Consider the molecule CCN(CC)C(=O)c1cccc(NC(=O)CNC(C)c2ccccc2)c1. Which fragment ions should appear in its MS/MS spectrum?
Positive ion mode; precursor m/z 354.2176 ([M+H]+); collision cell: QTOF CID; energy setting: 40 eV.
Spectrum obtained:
Mid-size peaks (5-30%) at m/z 100.0761 [C5H10NO+].
Big peaks (>30%) at m/z 105.0703 [C8H9+],120.0448 [C7H6NO+],177.0667 [C9H9N2O2+],193.1344 [C11H17N2O+].
Collision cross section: 188.5
